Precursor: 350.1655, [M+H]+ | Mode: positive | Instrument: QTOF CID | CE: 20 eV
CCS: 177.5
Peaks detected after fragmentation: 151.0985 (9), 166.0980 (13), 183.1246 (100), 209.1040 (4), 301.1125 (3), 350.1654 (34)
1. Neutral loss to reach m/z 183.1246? C8H9NOS
2. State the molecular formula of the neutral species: C16H23N5O2S
3. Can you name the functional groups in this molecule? methoxy, urea, thiophene
4. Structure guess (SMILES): COCc1nc2n(n1)CCCC2NC(=O)NCC(C)c1cccs1
